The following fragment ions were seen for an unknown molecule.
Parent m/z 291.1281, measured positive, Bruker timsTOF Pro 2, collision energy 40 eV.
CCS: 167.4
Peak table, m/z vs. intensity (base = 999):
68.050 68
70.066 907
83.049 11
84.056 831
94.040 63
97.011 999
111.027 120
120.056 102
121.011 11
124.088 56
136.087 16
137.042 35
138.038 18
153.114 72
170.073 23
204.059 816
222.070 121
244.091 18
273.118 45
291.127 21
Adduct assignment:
[M+H]+
Give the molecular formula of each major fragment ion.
97.011 C5H5S+, 84.056 C3H6N3+, 70.066 C4H8N+
Neutral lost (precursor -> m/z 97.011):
C9H14N4O
Identify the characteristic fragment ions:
70.066 = pyrrolinium (proline/pyrrolidine immonium)
Proposed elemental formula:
C14H18N4OS
Q: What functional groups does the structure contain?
amide; secondary amine; pyrrolidine; thiophene; pyrazole
Report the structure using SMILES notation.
O=C(CCc1cccs1)Nc1ccn(C2CCNC2)n1
Name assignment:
N-[1-(pyrrolidin-3-yl)-1H-pyrazol-3-yl]-3-(thiophen-2-yl)propanamide
